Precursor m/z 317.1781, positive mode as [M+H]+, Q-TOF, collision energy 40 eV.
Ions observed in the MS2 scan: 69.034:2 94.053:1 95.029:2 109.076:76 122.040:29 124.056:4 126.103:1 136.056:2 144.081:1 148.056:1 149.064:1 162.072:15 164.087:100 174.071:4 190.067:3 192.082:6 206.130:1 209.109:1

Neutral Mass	316.1699
Precursor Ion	C17H22FN4O+
Fragments	192.082 C11H11FNO+, 164.087 C10H11FN+, 162.072 C10H9FN+, 122.040 C7H5FN+, 109.076 C6H9N2+
Formula	C17H21FN4O
Rdbe	9
Groups	amide; aniline nitrogen; benzene ring; pyrrolidine; pyrazole; aryl fluoride
Smiles	CCc1cc(CNC(=O)C2CCN(c3ccccc3F)C2)[nH]n1
